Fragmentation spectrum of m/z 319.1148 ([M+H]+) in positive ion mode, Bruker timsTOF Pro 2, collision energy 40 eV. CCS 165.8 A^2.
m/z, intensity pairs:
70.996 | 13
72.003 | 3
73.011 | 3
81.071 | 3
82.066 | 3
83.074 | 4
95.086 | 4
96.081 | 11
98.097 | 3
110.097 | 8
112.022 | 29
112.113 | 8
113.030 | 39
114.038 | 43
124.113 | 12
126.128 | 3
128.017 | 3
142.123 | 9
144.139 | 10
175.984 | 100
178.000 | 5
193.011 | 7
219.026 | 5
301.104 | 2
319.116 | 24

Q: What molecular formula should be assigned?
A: C13H22N2O3S2
Q: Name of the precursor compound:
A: 2-{1-[(2,4-dimethyl-1,3-thiazol-5-yl)sulfonyl]azepan-4-yl}ethan-1-ol
Q: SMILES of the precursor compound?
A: Cc1nc(C)c(S(=O)(=O)N2CCCC(CCO)CC2)s1
